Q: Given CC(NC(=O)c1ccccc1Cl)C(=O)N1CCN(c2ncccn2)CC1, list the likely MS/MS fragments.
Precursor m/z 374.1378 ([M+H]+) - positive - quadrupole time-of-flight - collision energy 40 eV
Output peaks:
'110.9993': 3 C6H4Cl+
'122.0715': 76 C6H8N3+
'138.9951': 100 C7H4ClO+
'148.0864': 4 C8H10N3+
'165.1140': 46 C8H13N4+
'182.0371': 7 C9H9ClNO+
